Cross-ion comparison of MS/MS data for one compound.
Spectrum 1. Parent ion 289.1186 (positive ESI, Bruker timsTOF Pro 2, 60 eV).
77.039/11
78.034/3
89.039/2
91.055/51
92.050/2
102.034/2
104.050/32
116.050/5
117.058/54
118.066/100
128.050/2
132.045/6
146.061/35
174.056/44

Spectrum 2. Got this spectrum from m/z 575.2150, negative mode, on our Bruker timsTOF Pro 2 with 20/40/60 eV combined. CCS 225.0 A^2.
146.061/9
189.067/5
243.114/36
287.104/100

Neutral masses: 288.1113 from 289.1186 as [M+H]+, 288.1111 from 575.2150 as [2M-H]-.
State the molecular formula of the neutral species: C15H16N2O4. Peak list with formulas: from the [M+H]+ precursor, 174.056 C10H8NO2+, 146.061 C9H8NO+, 118.066 C8H8N+, 117.058 C8H7N+, 91.055 C7H7+. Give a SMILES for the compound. O=C1CCc2cc(C(=O)N3CCC(C(=O)O)C3)ccc2N1.
